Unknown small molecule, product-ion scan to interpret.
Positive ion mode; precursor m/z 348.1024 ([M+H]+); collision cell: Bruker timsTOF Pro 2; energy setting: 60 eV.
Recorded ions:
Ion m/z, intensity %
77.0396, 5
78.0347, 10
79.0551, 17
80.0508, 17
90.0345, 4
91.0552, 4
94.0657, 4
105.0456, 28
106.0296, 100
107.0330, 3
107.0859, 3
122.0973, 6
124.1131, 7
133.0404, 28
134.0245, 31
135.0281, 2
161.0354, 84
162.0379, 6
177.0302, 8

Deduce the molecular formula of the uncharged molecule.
C16H17N3O4S
Structure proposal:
O=c1[nH]c(=O)c2cc(S(=O)(=O)N3CC4C5CCC(C5)C43)ccc2[nH]1
